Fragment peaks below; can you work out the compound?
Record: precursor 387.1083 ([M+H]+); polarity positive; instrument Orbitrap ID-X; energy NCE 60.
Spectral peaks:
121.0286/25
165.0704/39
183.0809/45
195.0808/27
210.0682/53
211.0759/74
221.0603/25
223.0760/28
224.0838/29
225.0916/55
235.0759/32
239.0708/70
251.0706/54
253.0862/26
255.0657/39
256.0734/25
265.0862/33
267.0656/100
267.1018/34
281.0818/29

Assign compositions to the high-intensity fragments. 267.0656 C16H11O4+, 251.0706 C16H11O3+, 239.0708 C15H11O3+, 225.0916 C15H13O2+, 211.0759 C14H11O2+. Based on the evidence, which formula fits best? C20H18O8. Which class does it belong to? Benzenoids > Benzene and substituted derivatives > Biphenyls and derivatives. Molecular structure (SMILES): c1cc(O)ccc1-c1c(O)cc(C2=CC(=O)CC(OC)C(=O)O2)c(OC)c1O.
